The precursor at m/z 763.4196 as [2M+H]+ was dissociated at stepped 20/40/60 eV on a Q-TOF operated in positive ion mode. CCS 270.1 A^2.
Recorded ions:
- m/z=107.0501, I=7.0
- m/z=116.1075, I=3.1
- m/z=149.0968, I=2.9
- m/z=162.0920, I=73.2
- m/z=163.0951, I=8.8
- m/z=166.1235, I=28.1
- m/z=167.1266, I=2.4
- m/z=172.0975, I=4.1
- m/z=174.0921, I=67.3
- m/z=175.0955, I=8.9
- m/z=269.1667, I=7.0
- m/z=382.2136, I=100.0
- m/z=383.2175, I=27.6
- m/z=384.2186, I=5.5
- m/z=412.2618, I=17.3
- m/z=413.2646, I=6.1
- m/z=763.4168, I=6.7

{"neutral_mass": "381.2052", "precursor_ion": "C44H55N6O6+", "fragments": "382.2136 C22H28N3O3+; 269.1667 C17H21N2O+; 174.0921 C11H12NO+; 166.1235 C10H16NO+; 162.0920 C10H12NO+; 107.0501 C7H7O+", "diagnostic_ions": "107.0501 = hydroxybenzyl", "formula": "C22H27N3O3", "rdbe": "11", "groups": "lactam, phenol, urea, benzene ring", "smiles": "CC(CCc1ccc(O)cc1)NC(=O)NCc1ccc(N2CCCC2=O)cc1", "name": "3-[4-(4-hydroxyphenyl)butan-2-yl]-1-{[4-(2-oxopyrrolidin-1-yl)phenyl]methyl}urea"}
